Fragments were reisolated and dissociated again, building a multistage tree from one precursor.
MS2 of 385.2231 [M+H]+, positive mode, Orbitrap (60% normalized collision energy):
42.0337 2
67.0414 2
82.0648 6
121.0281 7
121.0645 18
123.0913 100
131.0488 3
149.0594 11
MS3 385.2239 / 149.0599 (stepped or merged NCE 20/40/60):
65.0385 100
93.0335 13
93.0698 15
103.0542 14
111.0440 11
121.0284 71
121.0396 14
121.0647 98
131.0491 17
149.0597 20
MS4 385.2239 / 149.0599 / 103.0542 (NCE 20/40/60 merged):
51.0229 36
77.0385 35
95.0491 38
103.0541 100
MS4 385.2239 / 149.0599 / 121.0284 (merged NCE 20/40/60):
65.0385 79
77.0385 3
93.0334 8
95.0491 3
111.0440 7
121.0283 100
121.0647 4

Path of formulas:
C21H29N4O3+, minus C12H20N4O gives C9H9O2+, minus CH2O2 gives C8H7+
C21H29N4O3+, minus C12H20N4O gives C9H9O2+, minus C2H4 gives C7H5O2+
1. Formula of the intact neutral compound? C21H28N4O3
2. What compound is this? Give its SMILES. CCOc1ccccc1C(=O)N1CCCC1C(=O)NC(C)c1cn(C)nc1C
